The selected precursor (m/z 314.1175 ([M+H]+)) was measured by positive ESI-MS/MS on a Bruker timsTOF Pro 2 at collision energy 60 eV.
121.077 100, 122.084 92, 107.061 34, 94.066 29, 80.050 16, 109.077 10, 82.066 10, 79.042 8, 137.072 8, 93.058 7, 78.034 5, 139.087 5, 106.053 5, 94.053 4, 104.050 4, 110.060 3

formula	C13H19N3O4S
smiles	CN(C)c1ccc(S(=O)(=O)N2CCCCC2C(=O)O)cn1
name	1-{[6-(dimethylamino)pyridin-3-yl]sulfonyl}piperidine-2-carboxylic acid
